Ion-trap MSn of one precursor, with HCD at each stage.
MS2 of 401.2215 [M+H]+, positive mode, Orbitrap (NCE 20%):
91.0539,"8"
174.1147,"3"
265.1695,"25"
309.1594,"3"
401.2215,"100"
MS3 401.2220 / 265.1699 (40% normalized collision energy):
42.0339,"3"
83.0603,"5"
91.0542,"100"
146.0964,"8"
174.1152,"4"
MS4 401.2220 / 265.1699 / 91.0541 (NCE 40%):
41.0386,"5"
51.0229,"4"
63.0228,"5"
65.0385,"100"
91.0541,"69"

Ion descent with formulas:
C26H29N2O2+, minus C8H8O2 gives C18H21N2+, minus C11H14N2 gives C7H7+
Anyone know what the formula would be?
C26H28N2O2
Any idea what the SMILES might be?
O=C(OCc1ccccc1)C1CN(Cc2ccccc2)CCN1Cc1ccccc1
